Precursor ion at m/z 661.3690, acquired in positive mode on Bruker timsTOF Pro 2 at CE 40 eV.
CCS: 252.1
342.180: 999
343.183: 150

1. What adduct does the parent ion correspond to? [2M+Na]+
2. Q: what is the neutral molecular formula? C17H25N3O3
